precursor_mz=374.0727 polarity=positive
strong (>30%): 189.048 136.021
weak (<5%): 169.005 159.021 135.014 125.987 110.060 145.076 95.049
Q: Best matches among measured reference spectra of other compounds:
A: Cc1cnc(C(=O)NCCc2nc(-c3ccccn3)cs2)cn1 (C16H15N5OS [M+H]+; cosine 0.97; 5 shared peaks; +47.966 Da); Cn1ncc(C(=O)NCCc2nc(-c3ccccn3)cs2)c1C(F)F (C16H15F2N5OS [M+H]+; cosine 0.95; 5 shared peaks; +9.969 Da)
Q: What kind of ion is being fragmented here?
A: [M+H]+
Q: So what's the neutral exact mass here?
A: 373.0652
Q: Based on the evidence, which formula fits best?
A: C18H16ClN3O2S
Q: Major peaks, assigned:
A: 189.048 C10H9N2S+, 169.005 C8H6ClO2+
Q: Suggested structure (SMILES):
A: COc1cc(Cl)cc(C(=O)NCCc2nc(-c3ccccn3)cs2)c1
Q: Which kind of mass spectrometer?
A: Orbitrap ID-X
Q: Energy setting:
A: NCE 60%
